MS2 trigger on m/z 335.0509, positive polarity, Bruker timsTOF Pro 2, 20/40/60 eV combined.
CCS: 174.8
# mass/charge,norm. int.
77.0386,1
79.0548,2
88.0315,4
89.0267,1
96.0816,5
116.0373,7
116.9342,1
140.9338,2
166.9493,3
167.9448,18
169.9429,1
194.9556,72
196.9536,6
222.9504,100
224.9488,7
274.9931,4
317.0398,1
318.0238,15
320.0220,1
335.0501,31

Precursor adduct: [M+H]+. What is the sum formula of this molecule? C14H15BrN4O. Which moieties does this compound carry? amide, primary amine, pyridine, pyrrolidine, pyrazole, aryl bromide. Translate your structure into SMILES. NC12CCC1CN(C(=O)c1ccc3c(Br)cnn3c1)C2. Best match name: rac-(1R,5S)-3-{3-bromopyrazolo[1,5-a]pyridine-6-carbonyl}-3-azabicyclo[3.2.0]heptan-1-amine.
